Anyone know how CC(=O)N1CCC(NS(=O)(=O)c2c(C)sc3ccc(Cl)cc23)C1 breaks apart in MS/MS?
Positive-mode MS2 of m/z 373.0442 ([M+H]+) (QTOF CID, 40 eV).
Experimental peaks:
mass/charge,Height
196.983,100
180.988,86
244.950,13
168.988,6
149.039,6
134.019,5
146.019,3
331.034,3
145.011,2
167.980,2
